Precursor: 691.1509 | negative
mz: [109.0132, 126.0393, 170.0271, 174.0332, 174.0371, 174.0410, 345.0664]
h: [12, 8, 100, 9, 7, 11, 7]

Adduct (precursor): [2M-H]-
Best-fit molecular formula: C17H15FN2O3S
What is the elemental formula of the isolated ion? C34H29F2N4O6S2-
Structure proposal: c1(C(CC(=O)O)NC(=O)Cc2c[nH]c3ccc(F)cc23)cccs1
MS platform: Bruker timsTOF Pro 2
Collision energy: 60 eV
Collision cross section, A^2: 242.0
